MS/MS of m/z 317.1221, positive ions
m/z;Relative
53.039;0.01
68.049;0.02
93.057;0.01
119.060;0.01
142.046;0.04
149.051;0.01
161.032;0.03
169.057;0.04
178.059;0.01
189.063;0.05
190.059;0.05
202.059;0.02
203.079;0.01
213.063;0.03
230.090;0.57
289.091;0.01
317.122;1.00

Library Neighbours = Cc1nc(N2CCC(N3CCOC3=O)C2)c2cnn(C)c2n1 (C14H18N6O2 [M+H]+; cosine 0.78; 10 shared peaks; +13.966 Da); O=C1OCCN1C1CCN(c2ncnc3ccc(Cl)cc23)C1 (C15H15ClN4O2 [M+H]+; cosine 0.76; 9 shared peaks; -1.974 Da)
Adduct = [M+H]+
Formula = C13H15F3N4O2
Smiles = c1c(N2CCC(N3CCOC3=O)C2)nc(C)nc1C(F)(F)F
Instrument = Orbitrap ID-X, MSn scans merged into one pseudo-MS2
Collision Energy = stepped or merged NCE 20/40/60
